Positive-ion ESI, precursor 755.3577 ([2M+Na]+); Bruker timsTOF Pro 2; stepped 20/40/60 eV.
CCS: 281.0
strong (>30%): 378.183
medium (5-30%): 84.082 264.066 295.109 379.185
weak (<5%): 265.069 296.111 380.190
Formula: C16H26N6O2S
Precursor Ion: C32H52N12NaO4S2+
Fragments: 84.082 C5H10N+
Groups: sulfonamide; pyrrolidine; pyrazole; pyrimidine
Smiles: CCCCS(=O)(=O)N1CCC(CNc2nc(C)nc3c2cnn3C)C1
